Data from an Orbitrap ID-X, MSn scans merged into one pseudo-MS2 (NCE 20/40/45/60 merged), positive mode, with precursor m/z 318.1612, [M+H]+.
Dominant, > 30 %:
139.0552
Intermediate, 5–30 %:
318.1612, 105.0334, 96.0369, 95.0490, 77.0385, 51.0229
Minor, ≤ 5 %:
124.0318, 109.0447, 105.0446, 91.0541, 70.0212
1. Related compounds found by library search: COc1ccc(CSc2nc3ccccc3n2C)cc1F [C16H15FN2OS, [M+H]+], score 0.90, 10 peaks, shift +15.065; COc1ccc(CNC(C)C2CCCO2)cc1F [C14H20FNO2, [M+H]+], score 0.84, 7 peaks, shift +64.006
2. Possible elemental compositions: C17H20FN3O2 (-0.1 ppm), C8H22F2N7O2P (-0.4 ppm), C9H22ClF2N7O (-1.0 ppm); 15 CHNOPSFCl formulas within 5 ppm
3. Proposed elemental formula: C17H20FN3O2
4. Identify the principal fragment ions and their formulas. 139.0552 C8H8FO+, 96.0369 C6H5F+, 51.0229 C4H3+
5. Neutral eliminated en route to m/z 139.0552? C9H13N3O
6. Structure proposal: c1(Cn2cc3c(n2)CC(C)(C)CNC3=O)ccc(OC)c(F)c1
